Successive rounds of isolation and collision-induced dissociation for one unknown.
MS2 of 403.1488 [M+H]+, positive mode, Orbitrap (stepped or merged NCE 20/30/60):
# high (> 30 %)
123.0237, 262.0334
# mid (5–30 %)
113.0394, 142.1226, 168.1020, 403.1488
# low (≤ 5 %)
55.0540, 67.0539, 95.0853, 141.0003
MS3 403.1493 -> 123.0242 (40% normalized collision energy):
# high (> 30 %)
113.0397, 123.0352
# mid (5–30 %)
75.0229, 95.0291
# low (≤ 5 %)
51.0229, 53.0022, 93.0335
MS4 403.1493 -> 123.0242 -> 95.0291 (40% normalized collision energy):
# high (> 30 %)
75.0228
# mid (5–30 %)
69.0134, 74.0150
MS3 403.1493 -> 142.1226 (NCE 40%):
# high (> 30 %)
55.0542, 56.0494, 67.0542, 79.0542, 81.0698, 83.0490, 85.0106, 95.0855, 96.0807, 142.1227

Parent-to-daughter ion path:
C21H24FN2O3S+ -(C14H20N2O2S)-> C7H4FO+ -(CO)-> C6H4F+
C21H24FN2O3S+ -(C13H8FNO2S)-> C8H16NO+
- Which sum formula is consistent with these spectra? C21H23FN2O3S
- Name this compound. 3-fluoro-N-{4-methyl-5-[3-(oxan-4-yl)azetidine-1-carbonyl]thiophen-2-yl}benzamide
- What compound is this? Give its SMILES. Cc1cc(NC(=O)c2cccc(F)c2)sc1C(=O)N1CC(C2CCOCC2)C1
